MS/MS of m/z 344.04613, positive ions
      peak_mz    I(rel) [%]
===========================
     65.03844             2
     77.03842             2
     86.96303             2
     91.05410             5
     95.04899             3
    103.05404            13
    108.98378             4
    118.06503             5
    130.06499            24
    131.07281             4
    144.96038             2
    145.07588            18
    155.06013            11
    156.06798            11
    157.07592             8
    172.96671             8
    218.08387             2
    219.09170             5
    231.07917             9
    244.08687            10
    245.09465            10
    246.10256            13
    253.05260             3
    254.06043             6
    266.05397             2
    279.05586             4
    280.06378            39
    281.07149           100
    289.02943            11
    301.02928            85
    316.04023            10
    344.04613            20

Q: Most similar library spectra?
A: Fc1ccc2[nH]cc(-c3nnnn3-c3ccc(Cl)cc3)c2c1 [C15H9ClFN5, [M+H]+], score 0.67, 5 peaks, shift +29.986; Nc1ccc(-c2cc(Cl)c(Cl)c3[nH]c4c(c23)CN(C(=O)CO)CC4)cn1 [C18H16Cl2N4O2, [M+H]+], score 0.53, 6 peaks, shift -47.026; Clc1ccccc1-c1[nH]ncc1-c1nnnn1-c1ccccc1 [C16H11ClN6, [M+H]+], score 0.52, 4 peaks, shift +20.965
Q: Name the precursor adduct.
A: [M+H]+
Q: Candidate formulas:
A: C16H11Cl2N5 (-0.9 ppm), C9H12F3N5O2S2 (+1.2 ppm), C12H11F5NO3P (-2.4 ppm), C16H7F2N3O4 (-4.7 ppm); 60 CHNOPSFCl formulas within 5 ppm
Q: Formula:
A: C16H11Cl2N5
Q: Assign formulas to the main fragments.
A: 130.06499 C9H8N+, 118.06503 C8H8N+, 108.98378 C6H2Cl+
Q: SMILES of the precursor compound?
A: Cc1ccc2[nH]cc(-c3nnnn3-c3ccc(Cl)c(Cl)c3)c2c1
Q: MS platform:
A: Orbitrap ID-X, MSn scans merged into one pseudo-MS2
Q: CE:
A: NCE 20/30/40/60 merged
